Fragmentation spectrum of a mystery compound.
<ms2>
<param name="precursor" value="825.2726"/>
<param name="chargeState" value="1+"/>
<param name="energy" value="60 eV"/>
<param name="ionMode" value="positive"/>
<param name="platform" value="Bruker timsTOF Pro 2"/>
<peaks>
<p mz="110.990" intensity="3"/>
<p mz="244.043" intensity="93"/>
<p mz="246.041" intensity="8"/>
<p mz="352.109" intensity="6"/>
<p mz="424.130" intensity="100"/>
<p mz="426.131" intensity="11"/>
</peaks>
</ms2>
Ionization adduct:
[2M+Na]+
Best-fit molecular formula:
C20H23N3O4S
What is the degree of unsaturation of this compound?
11
Can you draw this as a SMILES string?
CCOC(=O)N1CCN(C(=O)c2ccccc2N(C)C(=O)c2cccs2)CC1
